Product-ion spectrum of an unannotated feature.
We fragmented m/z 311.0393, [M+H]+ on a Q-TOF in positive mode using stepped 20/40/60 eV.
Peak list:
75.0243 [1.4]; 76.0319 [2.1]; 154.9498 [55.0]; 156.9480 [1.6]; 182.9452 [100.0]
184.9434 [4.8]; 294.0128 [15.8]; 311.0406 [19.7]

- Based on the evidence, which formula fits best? C13H15BrN2O2
- Detected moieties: amide; benzene ring; pyrrolidine; aryl bromide
- Give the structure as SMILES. CC1CN(C(=O)c2ccc(Br)cc2)CC1C(N)=O
